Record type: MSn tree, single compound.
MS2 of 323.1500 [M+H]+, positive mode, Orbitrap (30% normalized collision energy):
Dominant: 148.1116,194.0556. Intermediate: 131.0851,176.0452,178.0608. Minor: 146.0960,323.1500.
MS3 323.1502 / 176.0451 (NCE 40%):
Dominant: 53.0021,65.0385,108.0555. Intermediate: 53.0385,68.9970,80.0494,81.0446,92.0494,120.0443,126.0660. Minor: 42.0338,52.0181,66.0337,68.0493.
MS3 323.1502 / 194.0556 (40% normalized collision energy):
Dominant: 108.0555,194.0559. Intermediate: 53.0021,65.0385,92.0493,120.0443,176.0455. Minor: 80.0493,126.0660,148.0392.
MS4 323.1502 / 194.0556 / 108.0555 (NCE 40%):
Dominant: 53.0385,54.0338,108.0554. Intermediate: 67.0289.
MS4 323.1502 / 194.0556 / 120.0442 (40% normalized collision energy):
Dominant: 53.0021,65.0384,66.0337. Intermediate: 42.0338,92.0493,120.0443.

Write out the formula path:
C18H19N4O2+, minus C10H13N gives C8H6N3O2+
Formula	C18H18N4O2
Smiles	Cc1cc2[nH]c(=O)c(C(=O)N3CCC(c4ccccc4)C3)cn2n1
